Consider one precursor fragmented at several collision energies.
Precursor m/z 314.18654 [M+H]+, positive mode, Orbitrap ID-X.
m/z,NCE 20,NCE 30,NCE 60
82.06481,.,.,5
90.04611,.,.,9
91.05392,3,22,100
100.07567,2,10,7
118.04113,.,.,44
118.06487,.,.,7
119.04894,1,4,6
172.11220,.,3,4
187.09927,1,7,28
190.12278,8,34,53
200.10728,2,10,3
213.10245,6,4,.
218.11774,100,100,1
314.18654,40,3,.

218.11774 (C13H16NO2+) rules the low-energy spectrum, and 91.05392 (C7H7+) rules the high-energy one.
Peak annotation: 218.11774 C13H16NO2+, 200.10728 C13H14NO+, 190.12278 C12H16NO+, 187.09927 C12H13NO+, 118.04113 C8H6O+, 91.05392 C7H7+. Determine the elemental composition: C18H23N3O2. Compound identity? (1-{4-[(3,5-dimethyl-1H-pyrazol-1-yl)methyl]benzoyl}pyrrolidin-3-yl)methanol. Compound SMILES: Cc1cc(C)n(Cc2ccc(C(=O)N3CCC(CO)C3)cc2)n1.
